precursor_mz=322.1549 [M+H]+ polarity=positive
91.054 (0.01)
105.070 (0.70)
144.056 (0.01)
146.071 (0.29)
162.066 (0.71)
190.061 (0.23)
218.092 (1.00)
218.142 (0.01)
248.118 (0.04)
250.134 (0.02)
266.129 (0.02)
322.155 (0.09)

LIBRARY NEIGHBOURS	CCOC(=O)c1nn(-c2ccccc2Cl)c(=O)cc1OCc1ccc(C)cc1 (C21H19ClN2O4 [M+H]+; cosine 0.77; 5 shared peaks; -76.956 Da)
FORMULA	C19H19N3O2
GROUPS	ester, benzene ring, pyrimidine
SMILES	CCOC(=O)c1nc(NC(C)c2ccccc2)c2ccccc2n1
INSTRUMENT	Orbitrap ID-X
COLLISION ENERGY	30% (normalized)
